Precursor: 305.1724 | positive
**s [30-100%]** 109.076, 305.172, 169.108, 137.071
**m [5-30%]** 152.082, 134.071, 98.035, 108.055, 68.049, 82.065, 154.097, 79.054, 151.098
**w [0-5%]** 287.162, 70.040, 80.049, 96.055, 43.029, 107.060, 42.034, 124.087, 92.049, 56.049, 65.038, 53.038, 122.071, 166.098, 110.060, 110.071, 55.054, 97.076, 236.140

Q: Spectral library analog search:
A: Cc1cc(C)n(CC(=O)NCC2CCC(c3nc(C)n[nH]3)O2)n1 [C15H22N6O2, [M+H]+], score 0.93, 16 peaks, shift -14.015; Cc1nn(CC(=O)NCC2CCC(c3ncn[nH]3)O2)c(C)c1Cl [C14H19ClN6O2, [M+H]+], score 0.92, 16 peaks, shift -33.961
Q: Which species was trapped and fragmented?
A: [M+H]+
Q: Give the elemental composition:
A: C14H20N6O2
Q: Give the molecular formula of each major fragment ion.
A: 169.108 C7H13N4O+; 137.071 C7H9N2O+; 109.076 C6H9N2+
Q: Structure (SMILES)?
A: Cc1cc(C)n(CC(=O)NCC2CCC(c3ncn[nH]3)O2)n1
Q: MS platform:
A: Orbitrap ID-X
Q: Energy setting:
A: merged NCE 20/30/60
